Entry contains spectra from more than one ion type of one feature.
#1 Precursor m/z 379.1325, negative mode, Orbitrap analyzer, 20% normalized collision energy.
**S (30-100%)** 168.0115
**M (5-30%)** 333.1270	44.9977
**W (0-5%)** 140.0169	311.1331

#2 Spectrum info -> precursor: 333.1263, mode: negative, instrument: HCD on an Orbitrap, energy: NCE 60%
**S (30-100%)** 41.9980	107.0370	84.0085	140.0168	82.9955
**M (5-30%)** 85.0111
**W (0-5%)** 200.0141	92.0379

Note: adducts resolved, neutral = 334.1343 from 379.1325 as [M+HCOO]-, 334.1336 from 333.1263 as [M-H]-.
1. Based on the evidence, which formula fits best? C17H22N2O3S
2. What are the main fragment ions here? from the [M-H]- precursor, 140.0168 C6H6NOS-, 107.0370 C6H5NO-, 84.0085 C3H2NO2-, 82.9955 C4H3S-, 41.9980 CNO-
3. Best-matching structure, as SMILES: CCCCOc1ccc(NC(=O)NCC(O)c2cccs2)cc1
